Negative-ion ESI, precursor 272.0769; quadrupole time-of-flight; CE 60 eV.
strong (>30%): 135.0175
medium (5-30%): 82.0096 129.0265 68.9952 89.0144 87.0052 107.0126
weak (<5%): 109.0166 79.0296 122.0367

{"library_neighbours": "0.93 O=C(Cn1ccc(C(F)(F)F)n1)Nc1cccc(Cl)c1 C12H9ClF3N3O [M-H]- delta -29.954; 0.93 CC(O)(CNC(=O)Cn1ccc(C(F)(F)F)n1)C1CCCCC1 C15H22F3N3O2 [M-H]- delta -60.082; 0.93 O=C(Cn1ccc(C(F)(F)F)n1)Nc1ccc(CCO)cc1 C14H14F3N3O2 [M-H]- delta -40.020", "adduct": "[M-H]-", "formula": "C10H10F3N5O", "smiles": "Cn1cc(NC(=O)Cn2ccc(C(F)(F)F)n2)cn1"}
